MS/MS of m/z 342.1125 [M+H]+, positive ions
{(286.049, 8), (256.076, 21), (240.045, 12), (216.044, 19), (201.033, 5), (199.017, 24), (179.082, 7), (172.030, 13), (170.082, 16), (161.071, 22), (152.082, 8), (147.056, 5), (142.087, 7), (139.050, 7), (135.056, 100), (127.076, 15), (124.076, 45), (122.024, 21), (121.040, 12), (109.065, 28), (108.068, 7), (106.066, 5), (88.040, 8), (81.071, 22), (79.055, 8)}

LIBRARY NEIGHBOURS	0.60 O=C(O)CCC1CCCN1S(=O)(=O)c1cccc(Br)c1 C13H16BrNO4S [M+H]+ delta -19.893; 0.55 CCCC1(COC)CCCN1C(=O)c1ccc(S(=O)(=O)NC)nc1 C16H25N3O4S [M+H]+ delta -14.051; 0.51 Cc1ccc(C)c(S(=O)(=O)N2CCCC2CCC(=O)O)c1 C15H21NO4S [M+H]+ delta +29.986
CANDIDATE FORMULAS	C14H16F5NO3 (+0.6 ppm), C14H19N3O5S (+2.0 ppm), C11H17F2N3O7 (+5.2 ppm), C12H16ClF4N5 (+6.4 ppm), C14H26Cl2NO2P (-7.6 ppm); 76 CHNOPSFCl formulas within 10 ppm
FORMULA	C14H19N3O5S
FRAGMENTS	199.017 C7H7N2O3S+, 124.076 C7H10NO+, 109.065 C7H9O+
SMILES	CNS(=O)(=O)c1ccc(C(=O)NC2(C)CC(C)(C)OC2=O)cn1
INSTRUMENT	Bruker timsTOF Pro 2
COLLISION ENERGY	40 eV
CCS	185.1
